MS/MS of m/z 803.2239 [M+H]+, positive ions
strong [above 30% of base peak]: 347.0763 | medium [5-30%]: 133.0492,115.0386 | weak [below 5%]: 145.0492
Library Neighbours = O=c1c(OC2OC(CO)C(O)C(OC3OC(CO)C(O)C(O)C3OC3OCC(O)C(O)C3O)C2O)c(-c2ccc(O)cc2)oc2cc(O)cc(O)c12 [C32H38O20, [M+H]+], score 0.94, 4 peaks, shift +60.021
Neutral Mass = 802.2168
Formula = C34H42O22
Fragments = 347.0763 C17H15O8+; 133.0492 C5H9O4+; 115.0386 C5H7O3+
Class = Flavonoid glycosides
Smiles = COc1cc(-c2oc3cc(O)c(OC)c(O)c3c(=O)c2OC2OC(COC3OC(CO)C(O)C(O)C3O)C(O)C(O)C2OC2OCC(O)(CO)C2O)ccc1O
Name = 3-O-[b-D-Apiofuranosyl-(1-2)-[b-D-glucopyranosyl-(
Reported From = Spinacia oleracea
Instrument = Orbitrap ID-X
Collision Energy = NCE 15
